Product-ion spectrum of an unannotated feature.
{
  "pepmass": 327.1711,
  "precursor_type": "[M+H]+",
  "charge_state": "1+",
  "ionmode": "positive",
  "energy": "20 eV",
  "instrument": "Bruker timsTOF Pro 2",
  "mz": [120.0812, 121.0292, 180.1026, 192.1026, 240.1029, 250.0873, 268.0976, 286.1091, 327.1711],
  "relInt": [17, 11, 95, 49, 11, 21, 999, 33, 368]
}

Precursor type [M+H]+; M(neutral) = 327.1711 - 1.0073 = 326.1638 Da.
40 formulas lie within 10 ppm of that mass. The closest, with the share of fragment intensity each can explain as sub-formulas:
C10H24FN6O3P +2.1 ppm, 88%
C19H22N2O3 +2.4 ppm, 96%
C9H20F2N8O3 +3.6 ppm, 93%
C14H23ClN6O +5.0 ppm, 93%
Looks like C19H22N2O3 is the answer: fragments fit, +2.4 ppm, RDBE 10.
Observed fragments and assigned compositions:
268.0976 C16H14NO3+, loss of C3H9N
192.1026 C11H14NO2+, loss of C8H9NO
180.1026 C10H14NO2+, loss of C9H9NO
Formula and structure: C19H22N2O3; N(C(=O)COc1cccc(C(=O)N(C)CC)c1)c1ccc(C)cc1
